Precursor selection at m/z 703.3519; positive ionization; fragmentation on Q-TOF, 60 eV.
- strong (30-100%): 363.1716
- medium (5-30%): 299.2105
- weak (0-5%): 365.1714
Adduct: [2M+Na]+
Neutral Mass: 340.1821
Formula: C17H28N2O3S
